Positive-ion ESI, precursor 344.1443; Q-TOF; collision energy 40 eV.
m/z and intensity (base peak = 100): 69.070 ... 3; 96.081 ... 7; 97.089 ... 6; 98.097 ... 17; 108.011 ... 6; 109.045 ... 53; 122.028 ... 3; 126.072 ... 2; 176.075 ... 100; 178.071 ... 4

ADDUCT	[M+H]+
NEUTRAL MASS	343.1366
FRAGMENTS	176.075 C7H14NO2S+; 109.045 C7H6F+; 98.097 C6H12N+; 97.089 C6H11N+; 96.081 C6H10N+
FORMULA	C15H22FN3O3S
SMILES	CS(=O)(=O)N1CCC(CNC(=O)NCc2ccccc2F)CC1
NAME	1-[(2-fluorophenyl)methyl]-3-[(1-methanesulfonylpiperidin-4-yl)methyl]urea
